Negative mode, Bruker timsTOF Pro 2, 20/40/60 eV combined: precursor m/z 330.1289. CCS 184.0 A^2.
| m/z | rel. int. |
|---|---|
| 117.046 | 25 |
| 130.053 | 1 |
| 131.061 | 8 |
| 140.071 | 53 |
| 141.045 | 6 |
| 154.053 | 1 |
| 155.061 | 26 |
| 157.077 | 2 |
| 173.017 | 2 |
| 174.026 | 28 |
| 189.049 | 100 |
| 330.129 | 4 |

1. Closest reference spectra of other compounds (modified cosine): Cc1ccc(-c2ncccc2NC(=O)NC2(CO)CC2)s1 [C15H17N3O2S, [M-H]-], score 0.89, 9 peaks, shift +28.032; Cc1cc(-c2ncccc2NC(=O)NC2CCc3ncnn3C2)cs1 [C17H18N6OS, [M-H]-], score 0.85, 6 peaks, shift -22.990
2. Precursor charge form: [M-H]-
3. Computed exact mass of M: 331.1354
4. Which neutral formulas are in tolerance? C17H21N3O2S (+2.2 ppm), C10H21F3N5O2P (-7.0 ppm), C14H17N7O3 (-9.4 ppm); 54 CHNOPSFCl formulas within 10 ppm
5. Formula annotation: C17H21N3O2S
6. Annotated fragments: 189.049 C10H9N2S-; 174.026 C9H6N2S-; 140.071 C7H10NO2-
7. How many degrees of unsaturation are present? 9
8. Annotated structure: c1ccnc(-c2csc(C)c2)c1NC(=O)NC1(CO)CCCC1
